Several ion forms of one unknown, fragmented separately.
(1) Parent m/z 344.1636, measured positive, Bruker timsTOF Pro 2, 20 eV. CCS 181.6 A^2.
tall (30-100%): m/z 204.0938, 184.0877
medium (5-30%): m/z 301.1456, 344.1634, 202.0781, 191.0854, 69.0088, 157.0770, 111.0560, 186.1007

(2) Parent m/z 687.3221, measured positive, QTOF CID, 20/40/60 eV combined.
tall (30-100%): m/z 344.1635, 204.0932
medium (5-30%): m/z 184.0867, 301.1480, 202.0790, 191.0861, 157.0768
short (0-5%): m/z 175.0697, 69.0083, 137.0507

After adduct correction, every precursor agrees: 343.1563 from 344.1636 as [M+H]+; 343.1574 from 687.3221 as [2M+H]+.
Question: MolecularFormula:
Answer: C16H18FN7O
Question: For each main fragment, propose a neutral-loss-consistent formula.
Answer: from the [M+H]+ precursor, 204.0938 C11H11FN3+, 202.0781 C11H9FN3+, 111.0560 C5H7N2O+, 69.0088 C2HN2O+
Question: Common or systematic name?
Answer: 3-(5-cyclopropyl-1H-1,2,3,4-tetrazol-1-yl)-4-fluoro-N-[(3-propyl-1,2,4-oxadiazol-5-yl)methyl]aniline
Question: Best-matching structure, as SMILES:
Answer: n1nnc(C2CC2)n1-c1cc(NCc2nc(CCC)no2)ccc1F
